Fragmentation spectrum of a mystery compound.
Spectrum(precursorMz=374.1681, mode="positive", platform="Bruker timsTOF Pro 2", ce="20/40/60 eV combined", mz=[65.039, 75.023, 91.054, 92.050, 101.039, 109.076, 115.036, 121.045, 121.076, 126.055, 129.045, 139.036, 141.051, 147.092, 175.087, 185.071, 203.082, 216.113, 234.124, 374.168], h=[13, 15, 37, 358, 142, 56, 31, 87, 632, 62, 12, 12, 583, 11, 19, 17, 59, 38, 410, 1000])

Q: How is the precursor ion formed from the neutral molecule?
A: [M+H]+
Q: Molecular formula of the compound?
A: C20H21F2N3O2
Q: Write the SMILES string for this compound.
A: CC(c1ccc(F)c(F)c1)N(C)C(=O)C1CC(=O)N(Cc2ccccn2)C1
